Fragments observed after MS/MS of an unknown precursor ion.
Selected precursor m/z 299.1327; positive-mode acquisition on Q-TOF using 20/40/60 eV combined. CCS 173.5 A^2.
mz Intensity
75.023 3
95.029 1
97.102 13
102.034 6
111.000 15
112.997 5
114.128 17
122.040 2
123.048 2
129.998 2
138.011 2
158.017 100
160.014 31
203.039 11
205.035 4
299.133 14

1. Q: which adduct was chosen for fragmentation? [M+H]+
2. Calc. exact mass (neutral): 298.1248
3. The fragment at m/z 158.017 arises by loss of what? C8H15NO
4. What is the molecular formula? C15H20ClFN2O
5. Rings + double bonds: 6
6. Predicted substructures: amide, aniline nitrogen, benzene ring, aryl fluoride, aryl chloride
7. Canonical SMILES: CC1CCCCC1NC(=O)CNc1ccc(Cl)cc1F
